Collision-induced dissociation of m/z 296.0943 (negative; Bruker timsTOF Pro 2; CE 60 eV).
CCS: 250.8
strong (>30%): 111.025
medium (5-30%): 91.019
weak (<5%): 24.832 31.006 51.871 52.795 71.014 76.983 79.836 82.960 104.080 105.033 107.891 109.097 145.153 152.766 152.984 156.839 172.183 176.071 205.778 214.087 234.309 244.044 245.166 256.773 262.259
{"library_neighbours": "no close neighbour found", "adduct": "[M-H]-", "formula": "C14H16FNO5", "fragments": "111.025 C6H4FO-, 91.019 C6H3O-, 71.014 C3H3O2-", "rdbe": "7", "groups": "carboxylic acid; amide; benzene ring; morpholine; aryl fluoride", "smiles": "O=C(O)C1COCCN1C(=O)CCOc1ccccc1F"}
